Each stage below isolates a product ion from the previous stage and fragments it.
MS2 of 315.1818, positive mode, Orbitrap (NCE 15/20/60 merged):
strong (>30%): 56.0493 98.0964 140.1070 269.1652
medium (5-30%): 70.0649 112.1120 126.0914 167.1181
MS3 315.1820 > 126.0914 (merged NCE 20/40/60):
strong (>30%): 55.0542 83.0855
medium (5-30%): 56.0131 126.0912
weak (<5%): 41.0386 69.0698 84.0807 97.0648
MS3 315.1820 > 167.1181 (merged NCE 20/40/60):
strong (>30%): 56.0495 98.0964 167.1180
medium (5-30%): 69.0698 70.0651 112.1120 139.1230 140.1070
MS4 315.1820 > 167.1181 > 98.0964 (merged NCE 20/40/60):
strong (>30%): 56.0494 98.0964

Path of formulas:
C17H23N4O2+ -(C10H11N3O)-> C7H12NO+
adduct: [M+H]+
formula: C17H22N4O2
smiles: c1ccccc1C(O)c1cn(CC(=O)N2CCC(C)CC2)nn1
